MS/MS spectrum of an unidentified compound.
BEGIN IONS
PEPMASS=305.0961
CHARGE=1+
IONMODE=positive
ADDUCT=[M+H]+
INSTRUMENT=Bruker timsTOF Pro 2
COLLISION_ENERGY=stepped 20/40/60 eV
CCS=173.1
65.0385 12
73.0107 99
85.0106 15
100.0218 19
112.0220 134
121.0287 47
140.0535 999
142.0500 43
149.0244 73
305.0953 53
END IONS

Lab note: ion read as [M+H]+, so M = 305.0961 - 1.0073 = 304.0888 Da.
Elemental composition C15H16N2O3S (+2.2 ppm, RDBE 9), picked from 59 formulas within 10 ppm.
Candidate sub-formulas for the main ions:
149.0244 C8H5O3+, loss of C7H12N2S
140.0535 C7H10NS+, loss of C8H7NO3
121.0287 C7H5O2+, loss of C8H12N2OS
112.0220 C5H6NS+, loss of C10H11NO3
Final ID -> CCC(NC(=O)c1cccc(C(=O)O)c1)c1ncc(C)s1 | C15H16N2O3S
